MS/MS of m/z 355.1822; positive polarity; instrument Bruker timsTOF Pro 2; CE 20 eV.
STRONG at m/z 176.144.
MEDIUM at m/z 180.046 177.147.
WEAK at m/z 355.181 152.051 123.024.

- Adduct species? [M+H]+
- State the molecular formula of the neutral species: C21H23FN2O2
- Structure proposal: O=C(NCC(=O)N1CCC(Cc2ccccc2)CC1)c1ccc(F)cc1
